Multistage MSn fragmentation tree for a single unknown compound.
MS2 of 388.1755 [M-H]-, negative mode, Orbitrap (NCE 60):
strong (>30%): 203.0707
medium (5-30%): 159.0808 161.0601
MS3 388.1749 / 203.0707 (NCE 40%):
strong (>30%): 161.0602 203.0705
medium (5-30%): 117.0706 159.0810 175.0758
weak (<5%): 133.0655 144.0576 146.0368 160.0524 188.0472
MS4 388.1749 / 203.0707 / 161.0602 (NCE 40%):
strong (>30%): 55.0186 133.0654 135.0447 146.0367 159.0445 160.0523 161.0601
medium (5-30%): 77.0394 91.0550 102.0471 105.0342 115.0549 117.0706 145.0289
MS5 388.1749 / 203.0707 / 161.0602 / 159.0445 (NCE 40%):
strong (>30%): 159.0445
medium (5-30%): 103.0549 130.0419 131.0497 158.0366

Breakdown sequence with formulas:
C21H26NO6-, minus C9H15NO3 gives C12H11O3-, minus C2H2O gives C10H9O2-, minus H2 gives C10H7O2-
Which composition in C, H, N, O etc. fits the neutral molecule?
C21H27NO6
Class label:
Organic acids and derivatives > Carboxylic acids and derivatives
What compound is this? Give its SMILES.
Cc1c(C)c2ccc(OC(C)C(=O)NC(CC(C)C)C(=O)O)c(C)c2oc1=O
